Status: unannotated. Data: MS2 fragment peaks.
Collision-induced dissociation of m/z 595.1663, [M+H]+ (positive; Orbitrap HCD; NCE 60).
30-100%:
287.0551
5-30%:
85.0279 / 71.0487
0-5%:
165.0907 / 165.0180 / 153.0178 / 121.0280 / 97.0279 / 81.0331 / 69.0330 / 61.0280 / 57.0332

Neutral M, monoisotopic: 594.1585
Ion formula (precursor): C27H31O15+
Exercise: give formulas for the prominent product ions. 287.0551 C15H11O6+; 85.0279 C4H5O2+; 71.0487 C4H7O+
Which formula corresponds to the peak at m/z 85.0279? C4H5O2+
Which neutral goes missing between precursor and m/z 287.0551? C12H20O9
Is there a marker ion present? 153.0178 = flavonoid A-ring RDA ion (1,3A+)
Q: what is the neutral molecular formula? C27H30O15
DBE: 13
Class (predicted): Flavonoid glycosides
NP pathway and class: Shikimates and Phenylpropanoids > Flavonoids > Flavonols
Which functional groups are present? phenol, alcohol, glycoside, benzene ring
Structure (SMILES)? c1cc(-c2oc3cc(O)cc(O)c3c(=O)c2OC2OC(CO)C(O)C(O)C2OC2OC(C)C(O)C(O)C2O)ccc1O
So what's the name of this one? Kaempferol-3-glucorhamnoside
Source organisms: Ginkgo biloba, Clitoria ternatea, Allium ursinum and 9 more
